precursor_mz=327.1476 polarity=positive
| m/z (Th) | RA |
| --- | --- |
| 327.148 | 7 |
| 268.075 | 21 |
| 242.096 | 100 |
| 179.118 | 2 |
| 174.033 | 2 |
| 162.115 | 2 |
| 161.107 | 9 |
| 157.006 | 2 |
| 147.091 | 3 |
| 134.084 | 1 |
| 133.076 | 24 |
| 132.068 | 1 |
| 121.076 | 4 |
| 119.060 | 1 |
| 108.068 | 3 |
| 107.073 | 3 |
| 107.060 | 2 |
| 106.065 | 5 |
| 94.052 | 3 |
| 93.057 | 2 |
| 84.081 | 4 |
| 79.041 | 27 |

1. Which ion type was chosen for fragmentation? [M+H]+
2. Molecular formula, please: C14H22N4O3S
3. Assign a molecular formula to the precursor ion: C14H23N4O3S+
4. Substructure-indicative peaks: 84.081 = tetrahydropyridinium (piperidine type)
5. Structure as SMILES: CC(C)NC(=O)NS(=O)(=O)c1cnccc1N1CCCCC1
6. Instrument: Orbitrap ID-X, MSn scans merged into one pseudo-MS2
7. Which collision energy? merged NCE 15/20/40/60
